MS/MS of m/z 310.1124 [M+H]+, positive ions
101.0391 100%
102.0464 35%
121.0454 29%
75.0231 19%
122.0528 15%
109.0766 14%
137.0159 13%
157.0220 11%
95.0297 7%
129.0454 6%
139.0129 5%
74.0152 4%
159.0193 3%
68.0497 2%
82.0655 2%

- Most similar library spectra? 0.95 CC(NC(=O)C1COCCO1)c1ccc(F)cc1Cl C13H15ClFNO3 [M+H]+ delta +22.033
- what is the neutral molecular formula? C15H17ClFN3O
- Annotated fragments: 157.0220 C8H7ClF+, 122.0528 C8H7F+, 121.0454 C8H6F+, 109.0766 C6H9N2+, 101.0391 C8H5+, 95.0297 C6H4F+, 75.0231 C6H3+
- Structure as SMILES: Cc1cc(C)n(CC(=O)NC(C)c2ccc(F)cc2Cl)n1
- Which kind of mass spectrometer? Bruker timsTOF Pro 2
- Collision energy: 60 eV
- Collision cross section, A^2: 173.6
